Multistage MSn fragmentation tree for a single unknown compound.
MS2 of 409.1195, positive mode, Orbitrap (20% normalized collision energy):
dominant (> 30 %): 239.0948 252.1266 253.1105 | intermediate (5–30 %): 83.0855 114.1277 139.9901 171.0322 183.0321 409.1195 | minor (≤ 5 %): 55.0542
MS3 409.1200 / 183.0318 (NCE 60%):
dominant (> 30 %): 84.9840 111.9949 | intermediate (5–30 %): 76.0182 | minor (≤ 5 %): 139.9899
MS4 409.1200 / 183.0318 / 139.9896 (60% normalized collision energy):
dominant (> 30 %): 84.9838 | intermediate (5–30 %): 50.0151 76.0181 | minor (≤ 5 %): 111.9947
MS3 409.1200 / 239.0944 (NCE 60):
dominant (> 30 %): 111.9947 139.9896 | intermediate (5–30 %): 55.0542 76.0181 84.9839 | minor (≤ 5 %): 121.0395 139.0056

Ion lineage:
C19H23Cl2N4O2+, minus C11H15ClN2O gives C8H8ClN2O+, minus C2H5N gives C6H3ClNO+
C19H23Cl2N4O2+, minus C7H7ClN2O gives C12H16ClN2O+
1. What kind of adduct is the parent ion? [M+H]+
2. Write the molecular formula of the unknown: C19H22Cl2N4O2
3. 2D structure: CC(C)CC(CN(C)C(=O)c1ccncc1Cl)NC(=O)c1ccncc1Cl
